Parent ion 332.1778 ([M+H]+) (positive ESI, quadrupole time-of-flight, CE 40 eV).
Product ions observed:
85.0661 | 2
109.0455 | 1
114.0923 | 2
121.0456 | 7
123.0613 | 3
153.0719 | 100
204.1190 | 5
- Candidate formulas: C18H22FN3O2 (+2.8 ppm), C13H28F2NO4P (-5.7 ppm), C11H27F2N5S2 (+8.8 ppm), C16H30NO2PS (-8.9 ppm), C8H26FN9S2 (-9.5 ppm); 37 CHNOPSFCl formulas within 10 ppm
- Anyone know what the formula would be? C18H22FN3O2
- Proper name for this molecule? 2-(2-fluorophenyl)-1-[4-(1H-imidazol-1-yl)piperidin-1-yl]-2-methoxypropan-1-one
- Translate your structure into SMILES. COC(C)(C(=O)N1CCC(n2ccnc2)CC1)c1ccccc1F
